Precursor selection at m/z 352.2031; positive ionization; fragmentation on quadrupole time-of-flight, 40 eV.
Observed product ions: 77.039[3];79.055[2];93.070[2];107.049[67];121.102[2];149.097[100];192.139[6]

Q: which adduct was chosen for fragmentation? [M+H]+. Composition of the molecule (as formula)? C21H25N3O2. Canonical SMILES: c1cc(CN(C)Cc2nc(-c3ccc(C)cc3)no2)cc(OC(C)C)c1.
